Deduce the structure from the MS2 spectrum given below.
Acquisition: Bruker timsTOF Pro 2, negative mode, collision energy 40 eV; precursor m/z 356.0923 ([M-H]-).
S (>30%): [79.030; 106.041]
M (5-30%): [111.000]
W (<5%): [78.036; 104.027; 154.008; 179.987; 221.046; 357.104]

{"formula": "C17H16ClN5O2", "smiles": "N#CCn1nccc1C(=O)NC1CCN(C(=O)c2ccc(Cl)cc2)C1"}
